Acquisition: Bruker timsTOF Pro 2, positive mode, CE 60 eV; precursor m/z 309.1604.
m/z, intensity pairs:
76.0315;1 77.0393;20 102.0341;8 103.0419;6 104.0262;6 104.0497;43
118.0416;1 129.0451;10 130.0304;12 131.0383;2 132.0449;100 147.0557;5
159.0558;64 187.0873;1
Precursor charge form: [M+H]+
Which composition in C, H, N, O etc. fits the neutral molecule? C19H20N2O2
Can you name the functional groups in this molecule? benzene ring
Compound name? 2-[3-(3,4-dimethylphenoxy)propyl]-1,2-dihydrophthalazin-1-one
Which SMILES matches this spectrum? Cc1ccc(OCCCn2ncc3ccccc3c2=O)cc1C
